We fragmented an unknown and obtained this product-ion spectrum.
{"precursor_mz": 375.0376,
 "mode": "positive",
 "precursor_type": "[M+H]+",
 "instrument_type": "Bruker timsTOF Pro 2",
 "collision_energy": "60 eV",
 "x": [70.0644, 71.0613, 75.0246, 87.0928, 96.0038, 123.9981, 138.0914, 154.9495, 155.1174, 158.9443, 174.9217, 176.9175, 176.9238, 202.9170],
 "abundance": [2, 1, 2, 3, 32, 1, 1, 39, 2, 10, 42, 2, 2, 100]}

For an [M+H]+ ion, the uncharged species has mass 375.0376 - 1.0073 = 374.0303 Da.
Elemental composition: C14H19BrN2O3S, +0.9 ppm, RDBE 6.
Product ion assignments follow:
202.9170 C6H4BrOS+, loss of C8H16N2O2
174.9217 C5H4BrS+, loss of C9H16N2O3
154.9495 C6H4Br+, loss of C8H16N2O3S
96.0038 C5H4S+, loss of C9H16BrN2O3
87.0928 C4H11N2+, loss of C10H9BrO3S
Observed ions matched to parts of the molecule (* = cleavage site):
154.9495 *c1ccc(Br)cc1
87.0928 *N1CCC(N)C1
Taken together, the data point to c1cc(Br)ccc1S(=O)(=O)CC(C)C(=O)N1CCC(N)C1 (C14H19BrN2O3S).
